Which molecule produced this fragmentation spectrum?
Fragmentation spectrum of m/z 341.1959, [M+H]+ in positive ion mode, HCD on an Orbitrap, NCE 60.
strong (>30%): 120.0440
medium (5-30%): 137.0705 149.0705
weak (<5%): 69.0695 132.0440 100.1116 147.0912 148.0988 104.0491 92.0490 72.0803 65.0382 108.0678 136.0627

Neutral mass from [M+H]+: 341.1959 - 1.0073 = 340.1886 Da.
Even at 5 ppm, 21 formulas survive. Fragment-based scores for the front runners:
C12H21FN10O +0.7 ppm, 100%
C14H25ClN8 -1.3 ppm, 11%
C17H23F3N4 +3.4 ppm, 11%
C19H24N4O2 -3.8 ppm, 100%
C15H20N10 +4.1 ppm, 11%
Candidate C19H24N4O2 preferred (-3.8 ppm, RDBE 10); candidates such as C12H21FN10O achieve the same coverage only with more heteroatom kinds.
Top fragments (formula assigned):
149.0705 C8H9N2O+, loss of C11H16N2O
137.0705 C7H9N2O+, loss of C12H16N2O
132.0440 C8H6NO+, loss of C11H19N3O
120.0440 C7H6NO+, loss of C12H19N3O
69.0695 C5H9+, loss of C14H16N4O2
Compound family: Benzenoids > Phenol ethers
This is pentamidine (C19H24N4O2): N=C(N)c1ccc(OCCCCCOc2ccc(C(=N)N)cc2)cc1
